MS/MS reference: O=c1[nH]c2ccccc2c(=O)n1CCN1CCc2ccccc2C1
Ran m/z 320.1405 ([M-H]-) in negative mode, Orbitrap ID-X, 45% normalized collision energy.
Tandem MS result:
High | 161.035 [C8H5N2O2-] 320.140 [C19H18N3O2-]
Mid | 216.077 [C11H10N3O2-] 41.998 [CNO-] 174.043 [C9H6N2O2-] 118.029 160.027 [C8H4N2O2-]
